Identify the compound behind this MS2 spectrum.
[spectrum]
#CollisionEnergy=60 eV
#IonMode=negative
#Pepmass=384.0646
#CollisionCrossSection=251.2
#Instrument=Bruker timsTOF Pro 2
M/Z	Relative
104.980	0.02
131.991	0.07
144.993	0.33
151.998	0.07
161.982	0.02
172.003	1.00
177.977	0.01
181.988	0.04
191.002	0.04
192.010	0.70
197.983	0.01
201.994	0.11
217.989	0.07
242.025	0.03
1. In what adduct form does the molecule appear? [M-H]-
2. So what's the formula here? C16H14F3N3O3S
3. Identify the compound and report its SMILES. Cc1cc(CNC(=O)CC2Sc3ccc(C(F)(F)F)cc3NC2=O)on1
